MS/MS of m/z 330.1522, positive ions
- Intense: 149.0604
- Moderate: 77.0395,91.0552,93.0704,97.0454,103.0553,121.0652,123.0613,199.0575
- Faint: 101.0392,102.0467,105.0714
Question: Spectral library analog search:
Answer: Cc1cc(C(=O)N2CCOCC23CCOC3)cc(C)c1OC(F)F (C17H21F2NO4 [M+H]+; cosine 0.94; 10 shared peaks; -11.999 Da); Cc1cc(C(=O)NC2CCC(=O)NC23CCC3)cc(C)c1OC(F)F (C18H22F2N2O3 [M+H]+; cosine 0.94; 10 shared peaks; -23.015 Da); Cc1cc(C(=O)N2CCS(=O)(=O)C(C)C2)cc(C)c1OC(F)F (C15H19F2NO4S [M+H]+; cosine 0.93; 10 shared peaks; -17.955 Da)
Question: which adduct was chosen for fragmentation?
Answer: [M+H]+
Question: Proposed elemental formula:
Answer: C16H21F2NO4
Question: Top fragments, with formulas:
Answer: 199.0575 C10H9F2O2+, 121.0652 C8H9O+, 93.0704 C7H9+
Question: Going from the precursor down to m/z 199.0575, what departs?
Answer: C6H13NO2
Question: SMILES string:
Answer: Cc1cc(C(=O)NCC2CCC(CO)O2)cc(C)c1OC(F)F
Question: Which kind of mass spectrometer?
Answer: Bruker timsTOF Pro 2
Question: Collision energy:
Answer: 60 eV
Question: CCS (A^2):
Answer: 249.2
